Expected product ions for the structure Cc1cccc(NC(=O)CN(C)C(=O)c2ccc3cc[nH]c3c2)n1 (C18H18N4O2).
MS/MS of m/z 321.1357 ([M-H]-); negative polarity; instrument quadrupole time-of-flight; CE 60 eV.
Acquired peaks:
m/z,height,assignment
107.0619,100,C6H7N2-
114.0350,3,C8H4N-
115.0426,12,C8H5N-
116.0499,4,C8H6N-
129.0589,2,
141.0459,5,C9H5N2-
169.0412,13,C10H5N2O-
185.0720,6,C11H9N2O-
197.0357,5,C11H5N2O2-
Ion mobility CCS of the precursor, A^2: 176.2
